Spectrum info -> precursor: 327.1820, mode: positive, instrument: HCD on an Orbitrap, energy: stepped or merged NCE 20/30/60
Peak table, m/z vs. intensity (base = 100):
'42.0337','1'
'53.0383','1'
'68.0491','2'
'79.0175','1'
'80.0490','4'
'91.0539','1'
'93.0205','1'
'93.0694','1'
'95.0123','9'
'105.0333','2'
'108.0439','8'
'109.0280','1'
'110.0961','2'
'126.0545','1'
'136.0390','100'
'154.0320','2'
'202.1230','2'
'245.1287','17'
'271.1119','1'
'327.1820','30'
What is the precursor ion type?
[M+H]+
Best-fit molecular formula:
C18H22N4O2
Proposed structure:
COc1ncccc1C(=O)N1C2CCC1CC(n1cc(C)cn1)C2
